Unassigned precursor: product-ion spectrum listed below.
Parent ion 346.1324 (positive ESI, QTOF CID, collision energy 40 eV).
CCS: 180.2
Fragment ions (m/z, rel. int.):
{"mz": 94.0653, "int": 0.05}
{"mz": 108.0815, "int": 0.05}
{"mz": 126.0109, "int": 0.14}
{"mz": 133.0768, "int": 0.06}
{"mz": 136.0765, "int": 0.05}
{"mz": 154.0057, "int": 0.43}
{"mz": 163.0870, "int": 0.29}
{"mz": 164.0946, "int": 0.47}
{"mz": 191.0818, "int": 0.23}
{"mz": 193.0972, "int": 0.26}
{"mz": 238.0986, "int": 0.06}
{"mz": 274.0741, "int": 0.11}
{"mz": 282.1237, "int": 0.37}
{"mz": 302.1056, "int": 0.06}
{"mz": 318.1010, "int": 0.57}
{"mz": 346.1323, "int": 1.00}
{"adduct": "[M+H]+", "precursor_ion": "C18H21ClN3O2+", "fragments": "318.1010 C16H17ClN3O2+, 282.1237 C16H16N3O2+, 154.0057 C7H5ClNO+", "formula": "C18H20ClN3O2", "smiles": "CCN(C(=O)c1cncc(N2CCOCC2)c1)c1ccccc1Cl"}
